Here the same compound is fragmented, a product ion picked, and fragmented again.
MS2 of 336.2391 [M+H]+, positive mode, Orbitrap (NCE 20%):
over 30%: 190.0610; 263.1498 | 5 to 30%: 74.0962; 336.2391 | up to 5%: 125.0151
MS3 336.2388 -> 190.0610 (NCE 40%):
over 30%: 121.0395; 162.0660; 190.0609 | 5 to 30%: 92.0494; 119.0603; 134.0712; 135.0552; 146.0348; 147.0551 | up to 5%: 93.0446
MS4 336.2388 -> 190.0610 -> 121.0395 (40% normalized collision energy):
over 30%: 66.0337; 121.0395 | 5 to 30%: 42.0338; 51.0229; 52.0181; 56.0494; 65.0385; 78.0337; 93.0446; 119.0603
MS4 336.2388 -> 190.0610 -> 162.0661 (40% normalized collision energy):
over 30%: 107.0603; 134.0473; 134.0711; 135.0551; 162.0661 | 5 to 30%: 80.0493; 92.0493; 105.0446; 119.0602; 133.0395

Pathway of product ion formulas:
C17H30N5O2+ -(C8H22N2)-> C9H8N3O2+ -(CO)-> C8H8N3O+
Which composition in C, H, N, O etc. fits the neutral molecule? C17H29N5O2. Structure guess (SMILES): c1c(NC(=O)N(CC)CC)c(C)nc(C)c1NC(=O)N(CC)CC.
